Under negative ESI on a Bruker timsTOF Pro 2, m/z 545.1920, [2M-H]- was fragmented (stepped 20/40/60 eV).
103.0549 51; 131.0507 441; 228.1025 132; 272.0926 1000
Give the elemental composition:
C15H15NO4
Candidate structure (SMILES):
Cc1c(C(=O)N2CCC(C(=O)O)C2)oc2ccccc12
